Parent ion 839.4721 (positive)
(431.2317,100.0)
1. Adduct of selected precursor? [2M+Na]+
2. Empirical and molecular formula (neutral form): C25H32N2O3
3. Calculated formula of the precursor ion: C50H64N4NaO6+
4. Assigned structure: CCC(c1ccccc1)C1CCCN1C(=O)CC(NC(C)=O)c1ccc(OC)cc1
5. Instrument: Bruker timsTOF Pro 2
6. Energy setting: 60 eV
7. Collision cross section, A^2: 294.0
